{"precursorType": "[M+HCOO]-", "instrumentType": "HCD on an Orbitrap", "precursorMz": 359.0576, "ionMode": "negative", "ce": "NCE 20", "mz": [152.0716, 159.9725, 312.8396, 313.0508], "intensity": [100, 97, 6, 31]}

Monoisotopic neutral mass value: 314.0589. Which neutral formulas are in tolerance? C10H11FN6O3S (-1.1 ppm), C14H16Cl2N2O2 (+1.6 ppm), C9H15FN2O7S (+3.2 ppm), C10H9ClF2N8 (-4.1 ppm); 38 CHNOPSFCl formulas within 5 ppm. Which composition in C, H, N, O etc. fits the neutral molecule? C14H16Cl2N2O2. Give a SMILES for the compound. NC(=O)C1CCCCC1C(=O)Nc1ccc(Cl)c(Cl)c1. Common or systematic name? Lu AF21934.
